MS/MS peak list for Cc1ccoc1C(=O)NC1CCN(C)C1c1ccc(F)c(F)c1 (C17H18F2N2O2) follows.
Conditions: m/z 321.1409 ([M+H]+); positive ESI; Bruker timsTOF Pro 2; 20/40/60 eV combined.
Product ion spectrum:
109.0289 = 50% C6H5O2+, 127.0361 = 10% C7H5F2+, 133.0454 = 9%, 145.0451 = 3% C10H6F+, 151.0358 = 3% C9H5F2+, 153.0495 = 10% C9H7F2+, 164.0432 = 3% C10H6F2+, 165.0513 = 4% C10H7F2+, 167.0619 = 3%, 179.0545 = 4% C10H7F2N+, 180.0619 = 3% C10H8F2N+, 181.0698 = 3% C10H9F2N+, 182.0776 = 5% C10H10F2N+, 194.0782 = 8% C11H10F2N+, 196.0938 = 42% C11H12F2N+, 278.0984 = 4% C15H14F2NO2+, 321.1416 = 100% C17H19F2N2O2+
Collision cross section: 175.5
